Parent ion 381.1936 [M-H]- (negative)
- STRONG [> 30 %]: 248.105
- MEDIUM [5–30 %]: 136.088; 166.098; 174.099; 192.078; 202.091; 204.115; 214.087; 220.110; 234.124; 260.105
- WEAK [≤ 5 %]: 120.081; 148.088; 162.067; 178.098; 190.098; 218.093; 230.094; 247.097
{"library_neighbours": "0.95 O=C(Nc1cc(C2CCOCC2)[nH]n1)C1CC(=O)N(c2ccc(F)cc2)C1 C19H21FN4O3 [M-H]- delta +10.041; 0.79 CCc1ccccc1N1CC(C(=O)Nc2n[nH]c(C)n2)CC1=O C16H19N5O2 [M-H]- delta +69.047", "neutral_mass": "382.2005", "formula": "C21H26N4O3", "precursor_ion": "C21H25N4O3-", "smiles": "CCc1ccccc1N1CC(C(=O)Nc2cc(C3CCOCC3)[nH]n2)CC1=O", "instrument": "Bruker timsTOF Pro 2", "collision_energy": "40 eV", "ccs": "204.8"}
